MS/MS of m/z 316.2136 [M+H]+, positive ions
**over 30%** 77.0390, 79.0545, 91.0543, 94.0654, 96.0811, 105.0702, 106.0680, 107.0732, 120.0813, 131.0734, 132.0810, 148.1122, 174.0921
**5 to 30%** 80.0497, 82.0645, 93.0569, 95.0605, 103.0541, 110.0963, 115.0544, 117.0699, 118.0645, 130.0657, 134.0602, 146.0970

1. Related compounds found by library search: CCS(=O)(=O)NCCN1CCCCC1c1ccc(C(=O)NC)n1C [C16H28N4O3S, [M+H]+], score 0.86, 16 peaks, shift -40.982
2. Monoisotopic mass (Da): 315.2059
3. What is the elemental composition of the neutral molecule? C17H25N5O
4. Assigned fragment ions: 132.0810 C9H10N+, 120.0813 C8H10N+, 107.0732 C7H9N+, 105.0702 C8H9+, 96.0811 C6H10N+, 94.0654 C6H8N+, 91.0543 C7H7+, 79.0545 C6H7+
5. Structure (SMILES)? CNC(=O)c1ccc(C2CCCCN2CCn2cccn2)n1C
6. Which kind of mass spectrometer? Bruker timsTOF Pro 2
7. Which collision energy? 60 eV
8. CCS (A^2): 174.8
